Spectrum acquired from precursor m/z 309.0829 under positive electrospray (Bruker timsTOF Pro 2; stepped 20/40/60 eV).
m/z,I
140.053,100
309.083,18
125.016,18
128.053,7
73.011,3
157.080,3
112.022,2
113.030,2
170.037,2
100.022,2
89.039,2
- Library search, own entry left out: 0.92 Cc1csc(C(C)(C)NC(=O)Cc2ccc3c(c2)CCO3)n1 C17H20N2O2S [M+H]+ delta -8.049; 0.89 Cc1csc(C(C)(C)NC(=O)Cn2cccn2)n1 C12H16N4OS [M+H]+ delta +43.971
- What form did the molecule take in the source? [M+H]+
- So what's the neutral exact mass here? 308.0750
- Formula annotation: C15H17ClN2OS
- For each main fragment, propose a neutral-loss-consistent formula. 140.053 C7H10NS+, 128.053 C6H10NS+, 125.016 C7H6Cl+
- Please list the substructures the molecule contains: amide, benzene ring, thiazole, aryl chloride
- Which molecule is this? 2-(2-chlorophenyl)-N-[2-(4-methyl-1,3-thiazol-2-yl)propyl]acetamide
- Please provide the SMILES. Cc1csc(C(C)CNC(=O)Cc2ccccc2Cl)n1
